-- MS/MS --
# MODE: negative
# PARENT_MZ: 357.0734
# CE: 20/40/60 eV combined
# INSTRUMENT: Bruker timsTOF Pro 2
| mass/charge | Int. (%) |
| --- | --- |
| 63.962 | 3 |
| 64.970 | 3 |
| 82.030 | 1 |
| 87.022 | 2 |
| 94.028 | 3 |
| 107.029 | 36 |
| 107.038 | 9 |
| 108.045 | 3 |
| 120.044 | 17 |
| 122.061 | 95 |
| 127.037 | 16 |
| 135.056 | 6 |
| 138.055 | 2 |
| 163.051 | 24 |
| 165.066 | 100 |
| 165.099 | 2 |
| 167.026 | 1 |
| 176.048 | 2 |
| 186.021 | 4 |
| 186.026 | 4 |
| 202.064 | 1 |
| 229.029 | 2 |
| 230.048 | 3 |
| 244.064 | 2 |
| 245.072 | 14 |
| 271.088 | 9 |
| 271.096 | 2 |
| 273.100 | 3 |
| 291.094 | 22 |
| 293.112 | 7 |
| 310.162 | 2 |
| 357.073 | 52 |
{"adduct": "[M-H]-", "formula": "C15H16F2N2O4S", "smiles": "Cc1cc(F)c(C(=O)N2CC3(C2)C(C(N)=O)CCS3(=O)=O)c(F)c1"}
